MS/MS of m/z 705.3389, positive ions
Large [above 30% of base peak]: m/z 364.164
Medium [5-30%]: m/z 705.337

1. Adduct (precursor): [2M+Na]+
2. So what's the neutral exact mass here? 341.1739
3. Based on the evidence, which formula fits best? C19H23N3O3
4. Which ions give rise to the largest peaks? 364.164 C19H23N3NaO3+
5. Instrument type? Bruker timsTOF Pro 2
6. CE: 20 eV
7. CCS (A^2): 255.3
